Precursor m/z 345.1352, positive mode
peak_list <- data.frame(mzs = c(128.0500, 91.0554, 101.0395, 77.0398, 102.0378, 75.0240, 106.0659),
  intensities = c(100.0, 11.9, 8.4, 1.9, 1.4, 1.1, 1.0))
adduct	[M+H]+
candidate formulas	C13H21F4N2O2P (+0.7 ppm), C12H18ClFN8O (+0.9 ppm), C20H16N4O2 (+1.7 ppm); 74 CHNOPSFCl formulas within 10 ppm
formula	C20H16N4O2
fragments	128.0500 C9H6N+; 91.0554 C7H7+
diagnostic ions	91.0554 = benzyl/tropylium
smiles	O=C(NCc1nc(Cc2ccccc2)no1)c1ccc2ccccc2n1
instrument	Bruker timsTOF Pro 2
collision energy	60 eV
ccs	184.6
